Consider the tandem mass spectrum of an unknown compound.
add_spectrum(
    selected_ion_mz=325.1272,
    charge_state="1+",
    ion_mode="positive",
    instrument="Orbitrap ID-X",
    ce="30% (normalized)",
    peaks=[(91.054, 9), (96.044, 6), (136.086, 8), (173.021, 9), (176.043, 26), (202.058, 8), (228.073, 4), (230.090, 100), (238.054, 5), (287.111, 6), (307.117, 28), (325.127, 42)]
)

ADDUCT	[M+H]+
NEUTRAL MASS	324.1198
PRECURSOR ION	C15H16F3N4O+
FRAGMENTS	307.117 C15H14F3N4+, 230.090 C10H11F3N3+, 176.043 C6H5F3N3+
NEUTRAL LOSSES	H2O (water) to 307.117
FORMULA	C15H15F3N4O
RDBE	9
GROUPS	pyridine, pyrrolidine, pyrimidine, trifluoromethyl
SMILES	c1cc(C(F)(F)F)nc(N2CCC(COc3ccccn3)C2)n1
